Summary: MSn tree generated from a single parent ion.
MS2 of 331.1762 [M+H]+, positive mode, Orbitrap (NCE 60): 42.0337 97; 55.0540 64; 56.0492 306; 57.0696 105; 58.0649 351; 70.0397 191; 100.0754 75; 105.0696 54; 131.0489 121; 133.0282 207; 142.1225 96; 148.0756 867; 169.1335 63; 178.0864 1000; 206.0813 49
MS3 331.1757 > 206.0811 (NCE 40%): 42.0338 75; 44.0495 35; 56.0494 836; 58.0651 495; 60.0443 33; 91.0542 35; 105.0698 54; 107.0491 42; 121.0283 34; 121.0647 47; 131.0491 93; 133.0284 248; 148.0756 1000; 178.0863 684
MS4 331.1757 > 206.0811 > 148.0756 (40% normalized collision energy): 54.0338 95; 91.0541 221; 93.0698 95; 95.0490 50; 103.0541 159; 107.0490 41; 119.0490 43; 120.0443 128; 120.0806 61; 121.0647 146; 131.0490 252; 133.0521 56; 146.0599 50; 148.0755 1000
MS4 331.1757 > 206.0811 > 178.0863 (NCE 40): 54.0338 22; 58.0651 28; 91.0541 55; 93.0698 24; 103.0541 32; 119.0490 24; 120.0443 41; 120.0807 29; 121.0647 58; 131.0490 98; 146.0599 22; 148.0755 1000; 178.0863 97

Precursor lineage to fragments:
C17H23N4O3+ -(C6H11N3)-> C11H12NO3+ -(C2H2O2)-> C9H10NO+
C17H23N4O3+ -(C6H11N3)-> C11H12NO3+ -(CO)-> C10H12NO2+
FORMULA: C17H22N4O3
SMILES: CC(C)Cn1ncnc1CN1CCOc2ccccc2C1C(=O)O
